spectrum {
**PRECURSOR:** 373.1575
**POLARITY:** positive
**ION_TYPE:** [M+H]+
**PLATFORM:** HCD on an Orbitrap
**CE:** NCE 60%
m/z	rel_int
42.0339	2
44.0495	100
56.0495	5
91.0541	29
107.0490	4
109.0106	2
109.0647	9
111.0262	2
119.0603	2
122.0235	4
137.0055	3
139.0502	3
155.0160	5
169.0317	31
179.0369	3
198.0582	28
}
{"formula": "C20H24N2O3S", "smiles": "CC(CCc1ccccc1)NC(=O)N1CCS(=O)(=O)c2ccccc2C1", "name": "1,1-dioxo-N-(4-phenylbutan-2-yl)-2,3,4,5-tetrahydro-1lambda6,4-benzothiazepine-4-carboxamide"}
